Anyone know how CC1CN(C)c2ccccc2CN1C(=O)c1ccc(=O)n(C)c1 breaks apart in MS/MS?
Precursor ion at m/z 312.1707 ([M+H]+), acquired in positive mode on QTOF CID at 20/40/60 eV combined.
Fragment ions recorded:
(95.0132,13%) (108.0449,15%) [C6H6NO+] (136.0399,100%) [C7H6NO2+] (138.0553,20%) [C7H8NO2+] (160.1128,26%) [C11H14N+] (193.0977,34%) [C10H13N2O2+] (312.1713,83%) [C18H22N3O2+]
